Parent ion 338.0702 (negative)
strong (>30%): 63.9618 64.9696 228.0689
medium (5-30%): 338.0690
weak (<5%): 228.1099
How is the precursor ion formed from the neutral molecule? [M-H]-
Formulas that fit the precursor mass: C15H17NO6S (-0.5 ppm), C11H13F4N5OS (-0.6 ppm), C16H10FN5O3 (+2.1 ppm), C12H18FNO7S (-3.9 ppm), C16H19ClNO3P (-4.8 ppm); 41 CHNOPSFCl formulas within 5 ppm
Identify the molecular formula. C15H17NO6S
Formula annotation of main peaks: 228.0689 C10H14NO3S-, 63.9618 O2S-
Give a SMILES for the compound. CCN(Cc1ccc(OC)cc1)S(=O)(=O)c1cc(C(=O)O)co1
Which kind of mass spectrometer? Orbitrap ID-X
Energy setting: merged NCE 15/20/60
